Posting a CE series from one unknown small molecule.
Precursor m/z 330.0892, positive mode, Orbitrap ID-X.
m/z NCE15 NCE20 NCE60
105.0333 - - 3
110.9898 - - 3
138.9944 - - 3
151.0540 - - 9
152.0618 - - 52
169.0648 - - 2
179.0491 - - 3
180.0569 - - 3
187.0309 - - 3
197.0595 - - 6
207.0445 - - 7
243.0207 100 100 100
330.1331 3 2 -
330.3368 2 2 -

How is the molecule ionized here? [M+H]+. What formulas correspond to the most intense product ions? 243.0207 C14H8ClO2+, 152.0618 C12H8+. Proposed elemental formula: C18H16ClNO3. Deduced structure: C1CN(C(=O)c2ccccc2C(=O)c2ccc(Cl)cc2)CCO1.
